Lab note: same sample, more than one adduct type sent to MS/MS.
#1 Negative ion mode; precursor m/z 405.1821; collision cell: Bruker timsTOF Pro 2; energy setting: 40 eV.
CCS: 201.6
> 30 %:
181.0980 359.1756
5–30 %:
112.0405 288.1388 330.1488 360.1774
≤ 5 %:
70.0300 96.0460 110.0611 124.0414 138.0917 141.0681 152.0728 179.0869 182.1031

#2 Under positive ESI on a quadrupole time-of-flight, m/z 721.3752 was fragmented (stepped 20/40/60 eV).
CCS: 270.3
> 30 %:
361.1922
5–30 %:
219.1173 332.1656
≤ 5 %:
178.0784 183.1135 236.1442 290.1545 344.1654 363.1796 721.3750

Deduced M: 360.1839 from 405.1821 as [M+HCOO]-, 360.1840 from 721.3752 as [2M+H]+.
Formula: C23H24N2O2
Fragments: from the [2M+H]+ precursor, 361.1922 C23H25N2O2+, 332.1656 C22H22NO2+, 219.1173 C17H15+
Smiles: C1C2c3ccccc3C(c3ccccc32)C1CNC(=O)C1CCC(=O)NC1
